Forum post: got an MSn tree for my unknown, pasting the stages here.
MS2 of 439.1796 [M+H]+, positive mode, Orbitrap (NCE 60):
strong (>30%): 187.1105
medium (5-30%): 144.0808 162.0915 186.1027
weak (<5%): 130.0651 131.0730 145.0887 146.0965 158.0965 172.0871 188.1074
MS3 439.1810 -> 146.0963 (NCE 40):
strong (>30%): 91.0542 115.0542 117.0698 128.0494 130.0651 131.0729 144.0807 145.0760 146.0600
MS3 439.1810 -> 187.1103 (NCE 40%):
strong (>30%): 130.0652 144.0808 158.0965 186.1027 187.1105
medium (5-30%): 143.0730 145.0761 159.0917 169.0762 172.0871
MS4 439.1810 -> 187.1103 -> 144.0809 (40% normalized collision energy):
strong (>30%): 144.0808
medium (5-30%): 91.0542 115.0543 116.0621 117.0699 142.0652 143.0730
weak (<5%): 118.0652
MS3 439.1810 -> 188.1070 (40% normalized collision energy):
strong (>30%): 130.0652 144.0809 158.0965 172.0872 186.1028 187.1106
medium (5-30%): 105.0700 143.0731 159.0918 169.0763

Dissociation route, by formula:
C23H27N4O3S+ -(C13H15N3O3S)-> C10H12N+
C23H27N4O3S+ -(C12H14NO3S)-> C11H13N3+ -(CH3N2)-> C10H10N+
C23H27N4O3S+ -(C11H13N3O2S)-> C12H14NO+
Formula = C23H26N4O3S
Smiles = CC(=O)N1CCc2ccc(S(=O)(=O)Nc3cc(-c4cc(C)cc(C)c4)[nH]n3)cc2CC1
